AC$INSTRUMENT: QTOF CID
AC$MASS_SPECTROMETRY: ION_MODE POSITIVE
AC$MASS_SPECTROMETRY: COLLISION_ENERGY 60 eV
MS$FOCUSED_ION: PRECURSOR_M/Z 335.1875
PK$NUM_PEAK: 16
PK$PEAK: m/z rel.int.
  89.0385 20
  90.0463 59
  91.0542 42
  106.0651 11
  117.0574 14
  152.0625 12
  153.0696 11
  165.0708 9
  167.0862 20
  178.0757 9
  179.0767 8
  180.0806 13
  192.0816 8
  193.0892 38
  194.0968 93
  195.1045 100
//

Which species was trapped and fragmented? [M+H]+. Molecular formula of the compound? C20H22N4O. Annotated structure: C(N)(=O)C(Nc1cccc(Cn2nc(C)cc2C)c1)c1ccccc1.
